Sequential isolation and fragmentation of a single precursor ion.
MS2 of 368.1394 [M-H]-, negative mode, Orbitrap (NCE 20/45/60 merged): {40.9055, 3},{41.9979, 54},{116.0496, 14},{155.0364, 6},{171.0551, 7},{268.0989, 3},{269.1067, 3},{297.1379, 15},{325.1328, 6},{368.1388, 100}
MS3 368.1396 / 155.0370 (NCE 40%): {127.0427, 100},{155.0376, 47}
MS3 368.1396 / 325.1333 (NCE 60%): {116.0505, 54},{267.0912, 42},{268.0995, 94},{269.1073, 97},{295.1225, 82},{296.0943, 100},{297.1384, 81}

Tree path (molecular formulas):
C23H18N3O2-, minus C13H13N2O gives C10H5NO-
C23H18N3O2-, minus CHNO gives C22H17N2O-
{"formula": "C23H19N3O2", "class": "Indoles and derivatives / Indoles", "smiles": "C1(c2cn3c4c(cccc24)CCC3)C(=O)NC(=O)C1c1c[nH]c2ccccc12", "name": "Tivantinib"}
